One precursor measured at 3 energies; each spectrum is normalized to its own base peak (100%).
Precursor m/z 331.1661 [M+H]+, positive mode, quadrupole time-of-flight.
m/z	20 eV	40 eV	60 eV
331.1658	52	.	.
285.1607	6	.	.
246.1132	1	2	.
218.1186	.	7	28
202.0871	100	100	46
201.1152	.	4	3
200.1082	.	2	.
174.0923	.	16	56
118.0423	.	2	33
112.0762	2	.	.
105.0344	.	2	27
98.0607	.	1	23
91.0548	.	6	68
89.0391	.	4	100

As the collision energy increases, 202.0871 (C12H12NO2+) gives way to 89.0391 (C7H5+) as the dominant ion.
{"fragments": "218.1186 C13H16NO2+, 202.0871 C12H12NO2+, 174.0923 C11H12NO+, 118.0423 C8H6O+, 105.0344 C7H5O+, 98.0607 C5H8NO+, 91.0548 C7H7+, 89.0391 C7H5+", "formula": "C18H22N2O4", "smiles": "CC1(C(=O)O)CCN(C(=O)c2ccc(CN3CCCC3=O)cc2)C1", "name": "3-methyl-1-{4-[(2-oxopyrrolidin-1-yl)methyl]benzoyl}pyrrolidine-3-carboxylic acid"}
